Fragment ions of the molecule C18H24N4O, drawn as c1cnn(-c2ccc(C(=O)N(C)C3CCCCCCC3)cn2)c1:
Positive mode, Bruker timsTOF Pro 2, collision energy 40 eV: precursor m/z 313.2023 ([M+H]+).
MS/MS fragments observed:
peak_mz	RA %	assignment
203.093	100	C10H11N4O+
172.052	38	C9H6N3O+
174.067	33	C9H8N3O+
140.144	15	C9H18N+
313.204	12	C18H25N4O+
135.056	11	C7H7N2O+
144.055	9	C8H6N3+
146.072	7	C8H8N3+
118.066	7
117.058	6
176.083	4
116.050	3
